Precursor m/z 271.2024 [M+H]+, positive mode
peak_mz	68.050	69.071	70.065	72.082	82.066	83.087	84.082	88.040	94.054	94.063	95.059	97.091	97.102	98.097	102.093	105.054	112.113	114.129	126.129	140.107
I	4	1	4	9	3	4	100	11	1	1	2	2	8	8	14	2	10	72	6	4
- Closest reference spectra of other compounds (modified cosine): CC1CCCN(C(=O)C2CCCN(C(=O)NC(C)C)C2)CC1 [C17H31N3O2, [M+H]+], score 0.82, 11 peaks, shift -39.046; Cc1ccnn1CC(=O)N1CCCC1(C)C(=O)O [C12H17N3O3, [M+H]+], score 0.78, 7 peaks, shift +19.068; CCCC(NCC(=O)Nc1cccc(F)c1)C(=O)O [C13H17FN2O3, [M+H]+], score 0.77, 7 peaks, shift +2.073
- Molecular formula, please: C14H26N2O3
- Precursor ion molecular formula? C14H27N2O3+
- List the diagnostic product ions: 84.082 = tetrahydropyridinium (piperidine type)
- In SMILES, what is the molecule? C(CC)C(NCC(=O)N1CC(C)CC(C)C1)C(=O)O
- Which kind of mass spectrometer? Bruker timsTOF Pro 2
- Energy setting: 60 eV
- CCS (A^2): 170.3
